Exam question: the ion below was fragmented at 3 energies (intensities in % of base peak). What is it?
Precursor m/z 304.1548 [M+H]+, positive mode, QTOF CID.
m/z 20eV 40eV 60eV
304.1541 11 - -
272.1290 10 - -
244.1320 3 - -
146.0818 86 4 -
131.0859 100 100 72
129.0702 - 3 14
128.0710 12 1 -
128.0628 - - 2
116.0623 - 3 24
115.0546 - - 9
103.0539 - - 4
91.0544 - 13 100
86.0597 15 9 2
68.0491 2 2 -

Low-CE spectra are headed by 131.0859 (C10H11+); high-CE spectra are headed by 91.0544 (C7H7+).
FRAGMENTS: 272.1290 C16H18NO3+, 146.0818 C6H12NO3+, 131.0859 C10H11+, 129.0702 C10H9+, 128.0710 C6H10NO2+, 116.0623 C9H8+, 91.0544 C7H7+, 86.0597 C4H8NO+
FORMULA: C17H21NO4
SMILES: c12ccccc1CCCC2C(=O)NC1(C(=O)OC)CC(O)C1
